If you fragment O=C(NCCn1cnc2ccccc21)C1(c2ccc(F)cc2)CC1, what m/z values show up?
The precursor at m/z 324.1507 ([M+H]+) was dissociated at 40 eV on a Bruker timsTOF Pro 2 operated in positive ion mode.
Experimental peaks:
>30%: 135.061 [C9H8F+] 206.098 [C12H13FNO+]. 5-30%: 115.055 [C9H7+] 119.061. <5%: 133.046 [C9H6F+] 162.072 [C10H9FN+] 150.071 [C9H9FN+] 178.067 [C10H9FNO+] 178.103 [C11H13FN+] 109.045 [C7H6F+].
